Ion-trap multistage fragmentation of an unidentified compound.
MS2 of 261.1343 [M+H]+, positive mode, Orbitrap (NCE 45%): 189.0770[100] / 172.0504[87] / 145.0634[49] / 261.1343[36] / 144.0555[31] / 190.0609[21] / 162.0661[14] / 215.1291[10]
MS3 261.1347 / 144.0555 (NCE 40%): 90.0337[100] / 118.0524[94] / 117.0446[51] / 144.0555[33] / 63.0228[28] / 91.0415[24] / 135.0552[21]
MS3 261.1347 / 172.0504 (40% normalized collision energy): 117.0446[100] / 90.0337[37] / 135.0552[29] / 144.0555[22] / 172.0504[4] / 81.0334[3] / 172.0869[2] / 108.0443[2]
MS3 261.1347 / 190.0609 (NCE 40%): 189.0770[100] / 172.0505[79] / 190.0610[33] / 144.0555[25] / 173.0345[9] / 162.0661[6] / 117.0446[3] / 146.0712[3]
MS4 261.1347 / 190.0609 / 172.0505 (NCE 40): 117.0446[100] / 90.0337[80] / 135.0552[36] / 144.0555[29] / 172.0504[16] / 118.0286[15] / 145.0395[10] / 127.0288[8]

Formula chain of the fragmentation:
C13H17N4O2+, minus C5H11NO2 gives C8H6N3+
C13H17N4O2+, minus C4H11NO gives C9H6N3O+
Question: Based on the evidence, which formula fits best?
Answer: C13H16N4O2
Question: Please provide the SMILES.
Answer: CCC(CO)NC(=O)c1ccc2c(N)ncnc2c1
